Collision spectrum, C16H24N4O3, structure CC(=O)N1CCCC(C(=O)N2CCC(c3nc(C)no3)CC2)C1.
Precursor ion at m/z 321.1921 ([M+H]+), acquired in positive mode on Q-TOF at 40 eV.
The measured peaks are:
strong (>30%): 84.0819 112.0765
medium (5-30%): 126.0922 168.1136
weak (<5%): 154.0871 279.1823
